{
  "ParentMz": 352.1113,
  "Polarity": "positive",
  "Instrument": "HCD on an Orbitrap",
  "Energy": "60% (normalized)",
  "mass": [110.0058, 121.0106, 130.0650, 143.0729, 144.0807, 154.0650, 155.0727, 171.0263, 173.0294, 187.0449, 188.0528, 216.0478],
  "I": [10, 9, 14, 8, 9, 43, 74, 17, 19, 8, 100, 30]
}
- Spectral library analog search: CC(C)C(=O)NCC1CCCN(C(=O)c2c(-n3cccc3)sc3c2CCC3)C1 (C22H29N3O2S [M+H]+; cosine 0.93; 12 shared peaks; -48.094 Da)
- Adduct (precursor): [M+H]+
- Give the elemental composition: C19H17N3O2S
- Label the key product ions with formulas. 216.0478 C12H10NOS+; 188.0528 C11H10NS+; 173.0294 C10H7NS+
- What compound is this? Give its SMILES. NC(=O)c1cccc(NC(=O)c2c(-n3cccc3)sc3c2CCC3)c1
